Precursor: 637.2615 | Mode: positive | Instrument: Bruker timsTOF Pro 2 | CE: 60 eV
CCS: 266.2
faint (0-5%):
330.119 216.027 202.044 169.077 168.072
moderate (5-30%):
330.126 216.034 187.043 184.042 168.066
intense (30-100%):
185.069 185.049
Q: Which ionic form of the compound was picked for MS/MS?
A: [2M+Na]+
Q: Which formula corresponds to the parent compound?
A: C15H21N3O2S
Q: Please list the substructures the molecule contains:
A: amide; pyridine; imidazole
Q: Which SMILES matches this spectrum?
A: Cc1cccc2nc(CS(=O)CC(=O)NC(C)(C)C)cn12
Q: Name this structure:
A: N-tert-butyl-2-({5-methylimidazo[1,2-a]pyridin-2-yl}methanesulfinyl)acetamide
